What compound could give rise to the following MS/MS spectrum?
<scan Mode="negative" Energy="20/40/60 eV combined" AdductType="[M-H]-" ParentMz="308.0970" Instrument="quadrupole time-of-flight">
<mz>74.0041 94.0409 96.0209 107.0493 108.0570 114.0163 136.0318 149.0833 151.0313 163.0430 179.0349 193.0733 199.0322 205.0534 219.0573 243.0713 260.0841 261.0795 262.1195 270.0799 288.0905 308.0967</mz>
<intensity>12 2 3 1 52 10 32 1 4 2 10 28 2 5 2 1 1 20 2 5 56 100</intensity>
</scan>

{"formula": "C13H13F2N5O2", "smiles": "O=C(NCC1CCC(c2ncn[nH]2)O1)c1ncc(F)cc1F", "name": "3,5-difluoro-N-{[(2R,5S)-5-(1H-1,2,4-triazol-5-yl)oxolan-2-yl]methyl}pyridine-2-carboxamide"}
